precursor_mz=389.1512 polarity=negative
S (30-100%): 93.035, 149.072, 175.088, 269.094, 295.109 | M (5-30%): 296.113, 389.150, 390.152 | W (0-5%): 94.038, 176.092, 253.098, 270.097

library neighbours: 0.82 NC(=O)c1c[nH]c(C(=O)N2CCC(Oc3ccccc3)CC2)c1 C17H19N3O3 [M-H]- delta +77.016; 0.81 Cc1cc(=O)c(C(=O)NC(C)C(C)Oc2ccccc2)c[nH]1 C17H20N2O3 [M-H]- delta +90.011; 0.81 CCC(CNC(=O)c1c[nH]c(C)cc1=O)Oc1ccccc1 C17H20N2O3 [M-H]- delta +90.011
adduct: [M-H]-
formula: C23H22N2O4
fragments: 295.109 C17H15N2O3-, 149.072 C8H9N2O-, 93.035 C6H5O-
groups: amide, benzene ring
smiles: c1cccc(OCCOc2ccccc2C(=O)Nc2ccc(NC(C)=O)cc2)c1
instrument: Bruker timsTOF Pro 2
collision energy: 20 eV
ccs: 199.5
